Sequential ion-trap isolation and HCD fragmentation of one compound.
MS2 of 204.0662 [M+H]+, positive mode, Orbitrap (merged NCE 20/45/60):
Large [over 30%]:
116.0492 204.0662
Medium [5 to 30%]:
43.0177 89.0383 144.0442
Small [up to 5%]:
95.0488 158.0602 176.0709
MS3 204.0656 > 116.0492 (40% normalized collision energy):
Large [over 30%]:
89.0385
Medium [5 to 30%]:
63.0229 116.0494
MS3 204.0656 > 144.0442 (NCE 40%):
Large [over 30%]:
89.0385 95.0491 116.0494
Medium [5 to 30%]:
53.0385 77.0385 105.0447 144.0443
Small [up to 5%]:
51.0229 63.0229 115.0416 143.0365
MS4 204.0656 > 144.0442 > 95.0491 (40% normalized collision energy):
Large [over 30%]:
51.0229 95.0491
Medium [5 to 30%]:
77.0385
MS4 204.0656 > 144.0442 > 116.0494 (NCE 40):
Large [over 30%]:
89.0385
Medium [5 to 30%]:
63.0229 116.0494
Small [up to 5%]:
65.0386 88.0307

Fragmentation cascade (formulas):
C11H10NO3+ -(C3H4O3)-> C8H6N+
C11H10NO3+ -(C2H4O2)-> C9H6NO+ -(CO)-> C8H6N+
Question: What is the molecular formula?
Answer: C11H9NO3
Question: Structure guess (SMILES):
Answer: Cc1oc(-c2ccccc2)nc1C(=O)O
